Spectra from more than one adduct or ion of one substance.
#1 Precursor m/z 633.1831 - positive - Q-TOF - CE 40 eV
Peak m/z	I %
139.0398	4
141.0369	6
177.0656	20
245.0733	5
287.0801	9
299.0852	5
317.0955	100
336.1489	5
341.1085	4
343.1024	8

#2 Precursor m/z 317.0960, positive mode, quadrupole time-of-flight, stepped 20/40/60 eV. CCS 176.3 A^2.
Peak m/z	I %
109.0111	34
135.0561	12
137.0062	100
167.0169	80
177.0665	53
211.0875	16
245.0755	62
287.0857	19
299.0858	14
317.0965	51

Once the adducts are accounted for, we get 316.0879 from 633.1831 as [2M+H]+, 316.0887 from 317.0960 as [M+H]+.
1. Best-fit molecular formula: C16H16N2O3S
2. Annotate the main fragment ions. from the [2M+H]+ precursor, 317.0955 C16H17N2O3S+, 299.0852 C16H15N2O2S+, 177.0656 C9H9N2O2+, 141.0369 C7H9OS+
3. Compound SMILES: CC(=O)Nc1cccc(NC(=O)c2cc3c(s2)CCOC3)c1
4. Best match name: N-(3-acetamidophenyl)-4H,6H,7H-thieno[3,2-c]pyran-2-carboxamide
